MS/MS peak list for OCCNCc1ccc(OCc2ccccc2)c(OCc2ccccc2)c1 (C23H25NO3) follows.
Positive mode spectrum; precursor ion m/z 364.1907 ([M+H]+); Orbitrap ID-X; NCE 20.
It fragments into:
Abundant [over 30%]: 181.101 91.054. Less abundant [5 to 30%]: 211.075 123.044. Low abundance [up to 5%]: 303.138.
